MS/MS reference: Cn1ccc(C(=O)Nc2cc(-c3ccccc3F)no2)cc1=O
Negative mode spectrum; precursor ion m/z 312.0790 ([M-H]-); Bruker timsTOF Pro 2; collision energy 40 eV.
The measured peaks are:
strong (>30%): 132.0327 [C7H4N2O-] 133.0401 [C7H5N2O-] 156.0330 [C9H4N2O-] 191.0462 147.0202 162.0436
medium (5-30%): 147.0564 108.0448 [C6H6NO-] 176.0398 [C9H5FN2O-] 252.0581 [C14H7FN3O-] 105.0216 [C6H3NO-] 163.0513
